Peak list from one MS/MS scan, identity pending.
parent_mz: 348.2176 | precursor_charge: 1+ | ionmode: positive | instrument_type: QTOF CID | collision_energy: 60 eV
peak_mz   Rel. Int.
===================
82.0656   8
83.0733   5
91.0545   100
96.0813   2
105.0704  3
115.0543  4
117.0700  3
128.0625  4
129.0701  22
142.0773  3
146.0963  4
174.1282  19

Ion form [M+H]+; neutral M computed as 348.2176 - 1.0073 = 347.2103.
Accurate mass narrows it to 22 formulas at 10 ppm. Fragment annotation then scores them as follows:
C20H29NO4 +1.9 ppm, 100%
C21H25N5 -1.9 ppm, 100%
C20H30ClN3 -7.2 ppm, 100%
In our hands C20H29NO4 and C21H25N5 covered the product ions equally; we went with C20H29NO4 (+1.9 ppm, RDBE 7).
Peak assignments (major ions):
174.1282 C12H16N+, loss of C8H14O4
129.0701 C10H9+, loss of C10H21NO4
91.0545 C7H7+, loss of C13H23NO4
83.0733 C5H9N+, loss of C15H21O4
82.0656 C5H8N+, loss of C15H22O4
Structural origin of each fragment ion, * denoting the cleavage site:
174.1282 *CC1(c2ccccc2)CCCN(*)C1
The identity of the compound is N1(C(=O)CCOC2CCOCC2)CCCC(CO)(c2ccccc2)C1, formula C20H29NO4.
